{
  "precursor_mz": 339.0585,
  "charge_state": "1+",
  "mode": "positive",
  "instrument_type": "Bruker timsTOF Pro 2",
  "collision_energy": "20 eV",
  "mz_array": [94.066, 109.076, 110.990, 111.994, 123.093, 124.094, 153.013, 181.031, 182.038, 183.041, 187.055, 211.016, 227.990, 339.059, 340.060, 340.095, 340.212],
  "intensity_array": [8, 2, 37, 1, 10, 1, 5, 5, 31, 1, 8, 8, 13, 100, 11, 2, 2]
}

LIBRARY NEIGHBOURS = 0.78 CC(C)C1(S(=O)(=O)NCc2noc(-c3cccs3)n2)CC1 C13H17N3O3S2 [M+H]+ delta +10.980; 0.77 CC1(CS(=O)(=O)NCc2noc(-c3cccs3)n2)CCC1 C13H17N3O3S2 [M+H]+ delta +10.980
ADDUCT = [M+H]+
FORMULA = C13H14N4O3S2
SMILES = n1oc(-c2cccs2)nc1CNS(=O)(=O)C1CCC(C#N)C1
